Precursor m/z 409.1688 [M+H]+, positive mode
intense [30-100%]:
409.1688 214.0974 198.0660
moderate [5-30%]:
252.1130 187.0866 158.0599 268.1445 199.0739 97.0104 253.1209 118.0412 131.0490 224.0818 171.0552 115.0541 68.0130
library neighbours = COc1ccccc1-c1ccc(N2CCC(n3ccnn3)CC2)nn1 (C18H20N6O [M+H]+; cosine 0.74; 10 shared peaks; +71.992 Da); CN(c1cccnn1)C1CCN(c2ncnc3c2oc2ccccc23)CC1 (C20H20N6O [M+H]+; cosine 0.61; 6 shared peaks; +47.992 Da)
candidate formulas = C22H24N4O2S (-1.2 ppm), C13H24F4N4O6 (-4.1 ppm), C19H31ClFO4P (-4.2 ppm); 74 CHNOPSFCl formulas within 5 ppm
formula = C22H24N4O2S
fragments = 252.1130 C15H14N3O+, 214.0974 C12H12N3O+, 198.0660 C11H8N3O+
smiles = COc1ccccc1-c1ccc(N2CCC(NC(=O)Cc3ccsc3)CC2)nn1
instrument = Orbitrap ID-X, MSn scans merged into one pseudo-MS2
collision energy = NCE 20/40/60 merged
